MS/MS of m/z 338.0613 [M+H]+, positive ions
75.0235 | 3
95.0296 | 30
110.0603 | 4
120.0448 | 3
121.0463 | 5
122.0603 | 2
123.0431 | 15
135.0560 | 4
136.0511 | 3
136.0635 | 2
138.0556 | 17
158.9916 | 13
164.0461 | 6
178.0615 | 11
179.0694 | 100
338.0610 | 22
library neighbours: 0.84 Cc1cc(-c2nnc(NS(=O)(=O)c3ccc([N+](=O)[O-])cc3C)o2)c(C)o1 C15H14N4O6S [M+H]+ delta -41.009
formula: C14H12FN3O4S
precursor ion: C14H13FN3O4S+
fragments: 178.0615 C8H8N3O2+, 158.9916 C6H4FO2S+, 95.0296 C6H4F+
smiles: Cc1cc(-c2nnc(NS(=O)(=O)c3ccc(F)cc3)o2)c(C)o1
instrument: Bruker timsTOF Pro 2
collision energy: 20/40/60 eV combined
ccs: 175.5
